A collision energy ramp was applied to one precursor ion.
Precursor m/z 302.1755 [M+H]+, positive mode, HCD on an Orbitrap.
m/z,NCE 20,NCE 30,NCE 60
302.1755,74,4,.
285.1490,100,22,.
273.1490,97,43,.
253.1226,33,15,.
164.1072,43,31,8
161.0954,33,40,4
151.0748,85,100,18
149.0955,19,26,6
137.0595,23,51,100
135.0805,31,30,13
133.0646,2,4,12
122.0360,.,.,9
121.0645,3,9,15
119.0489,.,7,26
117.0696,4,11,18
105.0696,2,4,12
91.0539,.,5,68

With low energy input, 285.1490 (C18H21O3+) is the prominent product ion; with high energy input, 137.0595 (C8H9O2+) is.
{"formula": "C18H23NO3", "smiles": "COC1=CCC2=C(CCNC2Cc2ccc(O)c(OC)c2)C1"}
